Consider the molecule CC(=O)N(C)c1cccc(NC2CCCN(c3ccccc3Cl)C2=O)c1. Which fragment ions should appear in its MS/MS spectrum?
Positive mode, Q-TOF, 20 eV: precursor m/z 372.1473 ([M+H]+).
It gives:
165.1026 = 4 "C9H13N2O+" / 180.0576 = 100 "C10H11ClN+" / 217.1338 = 91 "C13H17N2O+" / 317.1056 = 4 / 330.1366 = 2 "C18H21ClN3O+" / 344.1530 = 2 "C19H23ClN3O+" / 354.1372 = 6 "C20H21ClN3O+" / 372.1477 = 89 "C20H23ClN3O2+"
CCS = 183.6
